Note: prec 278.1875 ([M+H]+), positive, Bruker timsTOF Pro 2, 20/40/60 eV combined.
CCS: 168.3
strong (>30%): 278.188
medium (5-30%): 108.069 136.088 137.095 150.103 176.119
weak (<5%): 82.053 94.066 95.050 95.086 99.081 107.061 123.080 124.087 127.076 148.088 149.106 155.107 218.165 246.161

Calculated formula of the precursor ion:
C15H24N3O2+
Which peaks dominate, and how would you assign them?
176.119 C10H14N3+; 150.103 C8H12N3+; 137.095 C9H13O+; 136.088 C7H10N3+; 108.069 C6H8N2+
Neutral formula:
C15H23N3O2
Unsaturation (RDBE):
6
Substructures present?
ester, methoxy, aniline nitrogen, pyrrolidine, pyrimidine
Translate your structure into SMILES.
COC(=O)C1CCN(c2cc(C)nc(C)n2)C1C(C)C
Identify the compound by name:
methyl (2S,3S)-1-(2,6-dimethylpyrimidin-4-yl)-2-(propan-2-yl)pyrrolidine-3-carboxylate
